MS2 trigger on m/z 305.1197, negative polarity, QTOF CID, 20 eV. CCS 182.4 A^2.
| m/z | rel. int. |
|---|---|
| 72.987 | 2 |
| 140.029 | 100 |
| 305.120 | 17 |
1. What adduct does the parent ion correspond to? [M-H]-
2. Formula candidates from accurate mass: C10H19FN6O2S (-1.5 ppm), C13H18N6OS (+2.3 ppm), C13H15FN6O2 (+9.6 ppm); 39 CHNOPSFCl formulas within 10 ppm
3. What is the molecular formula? C13H18N6OS
4. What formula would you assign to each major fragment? 140.029 C5H6N3S-
5. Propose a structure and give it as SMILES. Cc1c(C(C)NC(=O)Nc2nnc(C3CC3)s2)cnn1C
